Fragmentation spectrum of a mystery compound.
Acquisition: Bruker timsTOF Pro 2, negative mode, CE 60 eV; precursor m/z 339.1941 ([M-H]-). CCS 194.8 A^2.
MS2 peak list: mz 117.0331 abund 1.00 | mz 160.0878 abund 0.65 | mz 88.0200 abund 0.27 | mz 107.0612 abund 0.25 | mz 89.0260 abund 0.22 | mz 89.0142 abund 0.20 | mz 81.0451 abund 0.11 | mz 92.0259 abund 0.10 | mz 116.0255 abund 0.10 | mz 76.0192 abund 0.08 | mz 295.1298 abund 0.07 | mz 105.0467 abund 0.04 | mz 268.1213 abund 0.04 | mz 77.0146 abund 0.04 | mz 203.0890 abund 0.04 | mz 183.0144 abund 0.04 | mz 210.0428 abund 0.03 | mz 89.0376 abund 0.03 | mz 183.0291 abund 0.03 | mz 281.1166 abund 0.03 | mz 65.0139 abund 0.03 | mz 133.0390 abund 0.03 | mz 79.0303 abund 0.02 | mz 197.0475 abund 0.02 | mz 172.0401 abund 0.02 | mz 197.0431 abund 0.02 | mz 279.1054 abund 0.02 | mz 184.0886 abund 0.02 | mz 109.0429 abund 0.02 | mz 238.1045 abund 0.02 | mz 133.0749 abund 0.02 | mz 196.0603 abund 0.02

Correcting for [M-H]-, the parent compound comes out at 339.1941 + 1.0073 = 340.2014 Da.
There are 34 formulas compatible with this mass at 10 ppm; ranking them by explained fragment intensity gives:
C18H24N6O +0.6 ppm, 94%
C16H29N4O2P -4.2 ppm, 90%
C15H25FN6O2 -2.7 ppm, 89%
Assigned: C18H24N6O; ppm error +0.6; rings + double bonds 10.
Product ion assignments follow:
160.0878 C9H10N3-, loss of C9H13N3O
116.0255 C6H2N3-, loss of C12H21N3O
89.0142 C5HN2-, loss of C13H22N4O
81.0451 C4H5N2-, loss of C14H18N4O
76.0192 C5H2N-, loss of C13H21N5O
Fragmentation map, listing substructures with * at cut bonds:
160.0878 *c1cnc2c(cnn2C(C)C)c1
116.0255 *c1cnc2c(cnn2*)c1
81.0451 *c1cnn(C)c1
Thus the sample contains N-[2-methyl-1-(1-methyl-1H-pyrazol-4-yl)propyl]-1-(propan-2-yl)-1H-pyrazolo[3,4-b]pyridine-5-carboxamide (C18H24N6O), drawn as CC(C)C(NC(=O)c1cnc2c(cnn2C(C)C)c1)c1cnn(C)c1.
